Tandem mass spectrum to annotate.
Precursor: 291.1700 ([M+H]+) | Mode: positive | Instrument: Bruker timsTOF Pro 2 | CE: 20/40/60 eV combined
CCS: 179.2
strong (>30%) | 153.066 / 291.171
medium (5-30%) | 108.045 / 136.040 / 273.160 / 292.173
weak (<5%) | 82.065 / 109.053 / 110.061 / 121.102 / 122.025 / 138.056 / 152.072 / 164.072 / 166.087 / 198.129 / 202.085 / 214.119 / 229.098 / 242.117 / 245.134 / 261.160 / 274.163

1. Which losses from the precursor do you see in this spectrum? H2O (water) to 273.160
2. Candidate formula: C16H22N2O3
3. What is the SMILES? C1CCCC2(C1)OCCC2NC(=O)c1ccc(=O)n(C)c1
4. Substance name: 1-methyl-N-{1-oxaspiro[4.5]decan-4-yl}-6-oxo-1,6-dihydropyridine-3-carboxamide
